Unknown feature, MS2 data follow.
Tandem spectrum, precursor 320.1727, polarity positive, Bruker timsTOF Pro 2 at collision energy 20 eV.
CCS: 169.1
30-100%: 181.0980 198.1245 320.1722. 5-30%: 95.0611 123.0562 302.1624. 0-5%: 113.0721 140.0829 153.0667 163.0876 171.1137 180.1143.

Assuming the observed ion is [M+H]+, M is 320.1727 - 1.0073 = 319.1654 Da.
Tolerance 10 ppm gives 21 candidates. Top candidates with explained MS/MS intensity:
C12H22FN5O4 -0.5 ppm, 100%
C13H26N3O4P -2.1 ppm, 100%
C15H21N5O3 +3.1 ppm, 100%
C9H22N9O2P +6.3 ppm, 100%
Tied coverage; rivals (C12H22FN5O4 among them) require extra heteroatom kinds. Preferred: C15H21N5O3, +3.1 ppm, RDBE 8.
Product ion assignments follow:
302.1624 C15H20N5O2+, loss of water (H2O)
198.1245 C9H16N3O2+, loss of C6H6N2O
181.0980 C9H13N2O2+, loss of C6H9N3O
180.1143 C9H14N3O+, loss of C6H8N2O2
163.0876 C9H11N2O+, loss of C6H11N3O2
140.0829 C6H10N3O+, loss of C9H12N2O2
123.0562 C6H7N2O+, loss of C9H15N3O2
95.0611 C5H7N2+, loss of C10H15N3O3
Substructures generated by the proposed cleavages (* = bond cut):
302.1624 *CC(NC(=O)Cc1cnn(C)c1)C(C*)Oc1cnn(CC)c1
198.1245 *NC1COCC1Oc1cnn(CC)c1
181.0980 *C1COCC1Oc1cnn(CC)c1
140.0829 *NC(=O)Cc1cnn(C)c1
Output: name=N-[(3S,4S)-4-[(1-ethyl-1H-pyrazol-4-yl)oxy]oxolan-3-yl]-2-(1-methyl-1H-pyrazol-4-yl)acetamide; formula=C15H21N5O3; smiles=CCn1cc(OC2COCC2NC(=O)Cc2cnn(C)c2)cn1
